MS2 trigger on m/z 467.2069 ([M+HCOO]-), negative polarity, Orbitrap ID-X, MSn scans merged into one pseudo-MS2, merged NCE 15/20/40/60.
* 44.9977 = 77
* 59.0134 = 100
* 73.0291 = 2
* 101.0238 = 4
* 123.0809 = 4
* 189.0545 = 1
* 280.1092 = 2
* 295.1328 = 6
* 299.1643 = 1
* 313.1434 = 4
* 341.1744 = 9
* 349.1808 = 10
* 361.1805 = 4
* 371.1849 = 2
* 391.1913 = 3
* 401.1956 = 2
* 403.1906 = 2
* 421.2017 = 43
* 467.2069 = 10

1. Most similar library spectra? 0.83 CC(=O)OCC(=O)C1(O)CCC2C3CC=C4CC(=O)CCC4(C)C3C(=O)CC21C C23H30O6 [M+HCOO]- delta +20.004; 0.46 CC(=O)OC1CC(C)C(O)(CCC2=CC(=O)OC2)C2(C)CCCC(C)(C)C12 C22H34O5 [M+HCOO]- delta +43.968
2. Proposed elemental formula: C23H31FO6
3. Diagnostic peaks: 59.0134 = acetate or sugar cross-ring ion
4. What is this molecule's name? Fludrocortisone acetate
5. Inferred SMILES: CC(=O)OCC(=O)C1(O)CCC2C3CCC4=CC(=O)CCC4(C)C3(F)C(O)CC21C
